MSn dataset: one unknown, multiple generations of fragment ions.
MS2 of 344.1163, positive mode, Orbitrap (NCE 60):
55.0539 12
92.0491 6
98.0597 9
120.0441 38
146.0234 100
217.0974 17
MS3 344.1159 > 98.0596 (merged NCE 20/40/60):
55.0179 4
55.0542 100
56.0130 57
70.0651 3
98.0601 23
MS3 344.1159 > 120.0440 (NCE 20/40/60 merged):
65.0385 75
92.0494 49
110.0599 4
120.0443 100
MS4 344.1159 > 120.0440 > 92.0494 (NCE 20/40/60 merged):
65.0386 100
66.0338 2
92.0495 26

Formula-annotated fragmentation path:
C18H19ClN3O2+ -(C13H11ClN2O)-> C5H8NO+
C18H19ClN3O2+ -(C11H13ClN2O)-> C7H6NO+ -(CO)-> C6H6N+
{"adduct": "[M+H]+", "formula": "C18H18ClN3O2", "smiles": "O=C(Nc1ccc(C(=O)N2CCCC2)cc1)Nc1cccc(Cl)c1"}
